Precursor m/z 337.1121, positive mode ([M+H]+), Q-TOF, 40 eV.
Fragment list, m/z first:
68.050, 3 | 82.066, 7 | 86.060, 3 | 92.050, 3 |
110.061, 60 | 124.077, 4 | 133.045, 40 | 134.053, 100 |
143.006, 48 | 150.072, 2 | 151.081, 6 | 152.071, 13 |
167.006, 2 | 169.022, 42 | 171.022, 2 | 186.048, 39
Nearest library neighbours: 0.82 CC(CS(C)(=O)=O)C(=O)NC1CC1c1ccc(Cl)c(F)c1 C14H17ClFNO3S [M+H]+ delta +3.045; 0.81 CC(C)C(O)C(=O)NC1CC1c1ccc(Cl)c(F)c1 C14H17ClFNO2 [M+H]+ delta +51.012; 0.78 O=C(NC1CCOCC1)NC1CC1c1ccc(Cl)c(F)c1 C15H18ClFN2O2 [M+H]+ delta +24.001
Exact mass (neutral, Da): 336.1041
From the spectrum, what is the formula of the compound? C17H18ClFN2O2
Predicted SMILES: Cc1noc(C)c1CCC(=O)NC1CC1c1ccc(Cl)c(F)c1
